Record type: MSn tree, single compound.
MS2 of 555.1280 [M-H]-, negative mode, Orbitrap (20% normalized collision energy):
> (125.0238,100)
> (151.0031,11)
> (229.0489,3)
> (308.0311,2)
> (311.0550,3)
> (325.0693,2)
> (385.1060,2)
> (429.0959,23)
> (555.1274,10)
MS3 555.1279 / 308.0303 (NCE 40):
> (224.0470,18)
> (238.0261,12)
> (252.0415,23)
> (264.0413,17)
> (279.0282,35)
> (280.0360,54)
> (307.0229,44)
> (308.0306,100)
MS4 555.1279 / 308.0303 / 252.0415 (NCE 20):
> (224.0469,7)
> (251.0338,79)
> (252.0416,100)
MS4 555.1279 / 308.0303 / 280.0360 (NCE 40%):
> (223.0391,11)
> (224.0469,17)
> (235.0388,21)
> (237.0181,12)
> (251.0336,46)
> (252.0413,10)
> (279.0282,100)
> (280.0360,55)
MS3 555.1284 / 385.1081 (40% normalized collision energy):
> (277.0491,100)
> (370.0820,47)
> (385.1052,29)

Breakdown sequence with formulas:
C31H23O10-, minus C14H15O4 gives C17H8O6-, minus C2O2 gives C15H8O4-
C31H23O10-, minus C14H15O4 gives C17H8O6-, minus CO gives C16H8O5-
C31H23O10-, minus C7H6O5 gives C24H17O5-
Question: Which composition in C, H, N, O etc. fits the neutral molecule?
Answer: C31H24O10
Question: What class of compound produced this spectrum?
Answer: Flavonoids / Biflavonoids and polyflavonoids
Question: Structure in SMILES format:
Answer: COc1ccc(C2Oc3cc(O)cc(O)c3C(=O)C2C2C(=O)c3c(O)cc(O)cc3OC2c2ccc(O)cc2)cc1
Question: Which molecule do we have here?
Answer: Sikokianin C
